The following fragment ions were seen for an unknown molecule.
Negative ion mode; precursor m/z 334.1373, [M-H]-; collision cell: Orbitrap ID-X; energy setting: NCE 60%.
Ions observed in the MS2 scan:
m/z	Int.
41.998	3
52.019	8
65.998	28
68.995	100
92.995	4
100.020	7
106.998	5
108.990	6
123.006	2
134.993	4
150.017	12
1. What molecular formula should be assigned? C14H20F3N3O3
2. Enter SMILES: Cc1noc(C(F)(F)F)c1C(=O)NCC(C)(C)N1CCOCC1
